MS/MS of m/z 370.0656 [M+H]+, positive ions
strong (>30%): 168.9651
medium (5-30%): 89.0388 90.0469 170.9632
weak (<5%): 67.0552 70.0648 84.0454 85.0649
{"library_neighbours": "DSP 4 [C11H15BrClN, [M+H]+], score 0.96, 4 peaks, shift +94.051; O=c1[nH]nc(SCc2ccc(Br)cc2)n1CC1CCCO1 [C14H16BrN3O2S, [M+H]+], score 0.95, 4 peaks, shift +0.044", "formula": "C16H20BrNO4", "smiles": "O=C(O)CCN(C(=O)Cc1ccccc1Br)C1CCOCC1", "instrument": "Bruker timsTOF Pro 2", "collision_energy": "60 eV", "ccs": "172.8"}
